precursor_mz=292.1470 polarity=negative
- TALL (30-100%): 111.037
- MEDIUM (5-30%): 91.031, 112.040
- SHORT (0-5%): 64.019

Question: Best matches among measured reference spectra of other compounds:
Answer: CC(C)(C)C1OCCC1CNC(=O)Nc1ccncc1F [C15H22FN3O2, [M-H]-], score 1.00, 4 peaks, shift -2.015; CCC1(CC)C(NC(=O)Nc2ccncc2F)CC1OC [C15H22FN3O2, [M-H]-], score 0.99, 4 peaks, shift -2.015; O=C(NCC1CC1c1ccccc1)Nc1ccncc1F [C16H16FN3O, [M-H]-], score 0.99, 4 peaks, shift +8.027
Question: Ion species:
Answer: [M-H]-
Question: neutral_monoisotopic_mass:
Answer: 293.1540
Question: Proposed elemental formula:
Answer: C15H20FN3O2
Question: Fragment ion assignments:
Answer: 111.037 C5H4FN2-, 91.031 C5H3N2-
Question: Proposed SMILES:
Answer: O=C(NCC1CCOC2(CCC2)C1)Nc1ccncc1F
Question: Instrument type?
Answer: Bruker timsTOF Pro 2
Question: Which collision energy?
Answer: 60 eV
Question: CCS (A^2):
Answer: 174.1
